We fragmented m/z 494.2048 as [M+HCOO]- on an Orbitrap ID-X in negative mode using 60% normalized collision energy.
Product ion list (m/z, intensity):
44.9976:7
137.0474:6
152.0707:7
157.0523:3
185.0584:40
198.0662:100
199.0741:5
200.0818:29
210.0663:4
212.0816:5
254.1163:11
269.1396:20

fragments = 210.0663 C12H8N3O-
formula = C24H27N5O4
groups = methoxy, aniline nitrogen, urea, benzene ring, piperazine
smiles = COc1ccc(-c2ccc(N3CCN(C(=O)Nc4cc(OC)cc(OC)c4)CC3)nn2)cc1
